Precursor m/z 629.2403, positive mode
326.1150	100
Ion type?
[2M+Na]+
Top-ranked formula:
C12H21N3O4S
Instrument:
Bruker timsTOF Pro 2
Energy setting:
20 eV
CCS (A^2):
241.3
